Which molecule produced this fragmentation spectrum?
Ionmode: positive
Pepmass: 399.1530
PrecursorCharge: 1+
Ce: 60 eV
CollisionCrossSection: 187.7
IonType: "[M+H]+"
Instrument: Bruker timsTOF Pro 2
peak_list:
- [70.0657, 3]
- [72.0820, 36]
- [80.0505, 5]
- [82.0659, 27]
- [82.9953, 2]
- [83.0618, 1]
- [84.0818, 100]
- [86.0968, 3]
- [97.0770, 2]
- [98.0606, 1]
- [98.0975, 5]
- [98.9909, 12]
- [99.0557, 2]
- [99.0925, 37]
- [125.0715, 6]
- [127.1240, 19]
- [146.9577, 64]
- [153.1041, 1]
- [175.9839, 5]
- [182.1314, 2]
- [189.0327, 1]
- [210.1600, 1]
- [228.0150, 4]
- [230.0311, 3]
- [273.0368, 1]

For [M+H]+ the neutral molecule weighs 399.1530 - 1.0073 = 398.1457.
Taking C17H26N4O3S2 from the 147 candidates at 10 ppm (+2.7 ppm error, RDBE 7).
Identify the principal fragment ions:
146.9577 C4H3O2S2+, loss of C13H24N4O
99.0925 C5H11N2+, loss of C12H16N2O3S2
84.0818 C5H10N+, loss of C12H17N3O3S2; tetrahydropyridinium (piperidine type)
82.0659 C5H8N+, loss of C12H19N3O3S2
72.0820 C4H10N+, loss of C13H17N3O3S2
The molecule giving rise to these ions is O=C(NCC1CCN(S(=O)(=O)c2cccs2)C1)N1CCN2CCC1CC2 (C17H26N4O3S2).
